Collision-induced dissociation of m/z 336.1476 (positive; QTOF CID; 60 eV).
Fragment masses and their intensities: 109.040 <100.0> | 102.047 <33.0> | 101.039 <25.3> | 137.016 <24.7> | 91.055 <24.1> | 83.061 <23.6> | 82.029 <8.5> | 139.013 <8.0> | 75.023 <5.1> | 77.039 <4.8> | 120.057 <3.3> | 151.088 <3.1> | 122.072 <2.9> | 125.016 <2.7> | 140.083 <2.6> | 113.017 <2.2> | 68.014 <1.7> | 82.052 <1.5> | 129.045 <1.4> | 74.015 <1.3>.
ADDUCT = [M+H]+
CANDIDATE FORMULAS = C17H22ClN3O2 (+0.8 ppm), C15H27ClNO3P (-4.1 ppm), C14H22FNO7 (+6.8 ppm), C18H25NOS2 (+7.7 ppm); 47 CHNOPSFCl formulas within 10 ppm
FORMULA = C17H22ClN3O2
PRECURSOR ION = C17H23ClN3O2+
FRAGMENTS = 137.016 C8H6Cl+; 109.040 C5H5N2O+; 102.047 C8H6+; 101.039 C8H5+; 91.055 C7H7+
RDBE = 8
SMILES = Cc1nn(C(C)C)cc1C(=O)N(C)C(CO)c1ccc(Cl)cc1
